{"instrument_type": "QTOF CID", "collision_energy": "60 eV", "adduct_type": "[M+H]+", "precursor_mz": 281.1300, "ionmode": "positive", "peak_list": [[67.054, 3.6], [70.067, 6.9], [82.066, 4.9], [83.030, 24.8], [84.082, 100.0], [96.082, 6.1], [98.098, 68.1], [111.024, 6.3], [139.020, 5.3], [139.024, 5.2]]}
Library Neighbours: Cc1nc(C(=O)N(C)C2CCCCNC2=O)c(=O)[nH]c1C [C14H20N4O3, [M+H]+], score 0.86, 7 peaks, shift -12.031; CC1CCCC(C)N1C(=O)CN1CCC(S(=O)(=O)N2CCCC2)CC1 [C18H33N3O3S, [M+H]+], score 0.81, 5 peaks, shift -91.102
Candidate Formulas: C15H21O3P (-0.4 ppm), C14H17FN2O3 (+1.4 ppm), C17H16N2O2 (+5.5 ppm), C12H14F2N6 (-7.4 ppm), C12H17ClN6 (+8.6 ppm); 24 CHNOPSFCl formulas within 10 ppm
Formula: C14H17FN2O3
Precursor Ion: C14H18FN2O3+
Fragments: 111.024 C6H4FO+; 98.098 C6H12N+; 84.082 C5H10N+; 83.030 C5H4F+; 70.067 C4H8N+
Smiles: CN(C(=O)c1c(O)cccc1F)C1CCCCNC1=O
